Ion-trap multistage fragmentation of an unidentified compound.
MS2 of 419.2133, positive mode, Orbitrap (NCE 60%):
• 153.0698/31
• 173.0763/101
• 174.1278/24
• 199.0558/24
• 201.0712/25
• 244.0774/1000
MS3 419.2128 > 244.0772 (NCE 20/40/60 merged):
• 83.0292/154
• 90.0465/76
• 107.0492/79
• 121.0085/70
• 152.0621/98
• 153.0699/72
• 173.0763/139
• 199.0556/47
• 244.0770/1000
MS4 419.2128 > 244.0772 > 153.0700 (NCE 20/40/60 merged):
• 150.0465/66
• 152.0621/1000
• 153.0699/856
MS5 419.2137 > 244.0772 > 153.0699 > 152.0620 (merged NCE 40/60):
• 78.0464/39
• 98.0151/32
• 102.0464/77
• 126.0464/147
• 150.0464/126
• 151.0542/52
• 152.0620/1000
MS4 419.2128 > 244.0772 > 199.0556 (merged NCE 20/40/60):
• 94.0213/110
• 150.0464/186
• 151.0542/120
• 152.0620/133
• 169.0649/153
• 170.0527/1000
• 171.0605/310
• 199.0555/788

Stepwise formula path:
C26H28FN2O2+ -(C12H17N)-> C14H11FNO2+ -(C2H2FNO2)-> C12H9+ -(H)-> C12H8+
C26H28FN2O2+ -(C12H17N)-> C14H11FNO2+ -(CH3NO)-> C13H8FO+
Q: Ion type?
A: [M+H]+
Q: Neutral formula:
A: C26H27FN2O2
Q: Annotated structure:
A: Cc1cc(C)cc(C2CCCN2Cc2ccc(Oc3ccc(C(N)=O)cc3F)cc2)c1
Q: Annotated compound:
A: Aticaprant
